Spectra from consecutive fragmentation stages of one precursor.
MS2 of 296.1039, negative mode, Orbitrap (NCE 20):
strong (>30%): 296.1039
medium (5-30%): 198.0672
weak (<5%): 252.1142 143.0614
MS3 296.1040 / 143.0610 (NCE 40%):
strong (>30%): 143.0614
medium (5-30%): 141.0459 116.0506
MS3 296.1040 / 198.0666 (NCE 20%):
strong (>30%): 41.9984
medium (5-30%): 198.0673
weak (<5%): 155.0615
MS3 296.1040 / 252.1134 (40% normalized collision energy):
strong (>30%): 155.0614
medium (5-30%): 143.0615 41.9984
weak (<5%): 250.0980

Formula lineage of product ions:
C16H14N3O3-, minus C7H7NO3 gives C9H7N2-
C16H14N3O3-, minus C5H6O2 gives C11H8N3O-
C16H14N3O3-, minus CO2 gives C15H14N3O-
How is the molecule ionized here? [M-H]-. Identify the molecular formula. C16H15N3O3. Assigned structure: c1cc(C(=O)NCC2(C(=O)O)CC2)cnc1-c1ccccn1.
